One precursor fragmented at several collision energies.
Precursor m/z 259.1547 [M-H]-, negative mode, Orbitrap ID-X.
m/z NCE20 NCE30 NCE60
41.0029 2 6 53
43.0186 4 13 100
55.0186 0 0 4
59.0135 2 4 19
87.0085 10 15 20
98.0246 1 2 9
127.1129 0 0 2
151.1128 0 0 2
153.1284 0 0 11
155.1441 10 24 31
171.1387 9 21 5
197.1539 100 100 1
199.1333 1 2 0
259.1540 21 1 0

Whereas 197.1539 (C12H21O2-) is the most intense fragment under gentle conditions, 43.0186 (C2H3O-) prevails under harsh ones.
{"fragments": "197.1539 C12H21O2-, 171.1387 C10H19O2-, 155.1441 C10H19O-, 153.1284 C10H17O-, 87.0085 C3H3O3-, 59.0135 C2H3O2-, 43.0186 C2H3O-, 41.0029 C2HO-", "formula": "C13H24O5", "class": "Hydroxy acids and derivatives / Medium-chain hydroxy acids and derivatives", "smiles": "O=C(O)C(CCCCCCCC)C(O)CC(=O)O"}
